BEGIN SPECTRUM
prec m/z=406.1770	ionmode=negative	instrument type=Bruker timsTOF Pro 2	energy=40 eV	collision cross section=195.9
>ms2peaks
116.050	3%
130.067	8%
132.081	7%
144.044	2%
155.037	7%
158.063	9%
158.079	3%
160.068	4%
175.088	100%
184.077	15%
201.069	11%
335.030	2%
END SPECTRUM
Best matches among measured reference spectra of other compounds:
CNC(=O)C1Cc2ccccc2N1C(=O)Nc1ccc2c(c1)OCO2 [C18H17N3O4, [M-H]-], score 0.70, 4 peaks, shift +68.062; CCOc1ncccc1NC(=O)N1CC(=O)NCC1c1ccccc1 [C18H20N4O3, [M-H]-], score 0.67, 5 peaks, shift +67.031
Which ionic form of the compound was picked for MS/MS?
[M+HCOO]-
Identify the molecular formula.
C22H23N3O2
What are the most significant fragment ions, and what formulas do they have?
201.069 C11H9N2O2-, 184.077 C12H10NO-, 175.088 C10H11N2O-
Annotation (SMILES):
CCn1cc(CC(=O)N2Cc3ccccc3CC2C(N)=O)c2ccccc21
